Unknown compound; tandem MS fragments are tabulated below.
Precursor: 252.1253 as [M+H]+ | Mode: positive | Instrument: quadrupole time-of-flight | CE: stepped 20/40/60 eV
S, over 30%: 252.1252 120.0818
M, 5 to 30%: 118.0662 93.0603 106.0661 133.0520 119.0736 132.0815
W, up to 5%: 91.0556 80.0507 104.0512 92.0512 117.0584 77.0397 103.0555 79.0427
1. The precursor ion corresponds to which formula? C14H14N5+
2. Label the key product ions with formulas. 133.0520 C6H5N4+; 132.0815 C9H10N+; 120.0818 C8H10N+; 119.0736 C8H9N+; 118.0662 C8H8N+; 106.0661 C7H8N+; 91.0556 C7H7+; 80.0507 C5H6N+
3. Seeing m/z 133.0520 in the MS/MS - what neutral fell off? C8H9N
4. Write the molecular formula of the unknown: C14H13N5
5. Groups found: nitrile; pyridine; pyrrolidine
6. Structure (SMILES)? N#Cc1cncc(N2CCC(c3ccncc3)C2)n1
